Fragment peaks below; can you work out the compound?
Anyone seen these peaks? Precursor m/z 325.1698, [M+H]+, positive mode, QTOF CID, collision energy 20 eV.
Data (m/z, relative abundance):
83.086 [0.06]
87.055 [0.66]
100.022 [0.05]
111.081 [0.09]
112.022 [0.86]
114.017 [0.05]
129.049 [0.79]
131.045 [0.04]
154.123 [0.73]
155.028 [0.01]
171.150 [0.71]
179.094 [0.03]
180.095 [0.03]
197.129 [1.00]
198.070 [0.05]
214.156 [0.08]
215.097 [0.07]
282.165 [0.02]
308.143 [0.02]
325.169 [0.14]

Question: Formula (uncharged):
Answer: C15H24N4O2S
Question: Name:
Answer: 2-cyclopentyl-N-[2-({[(4-methyl-1,3-thiazol-5-yl)methyl]carbamoyl}amino)ethyl]acetamide
Question: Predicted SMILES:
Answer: Cc1ncsc1CNC(=O)NCCNC(=O)CC1CCCC1
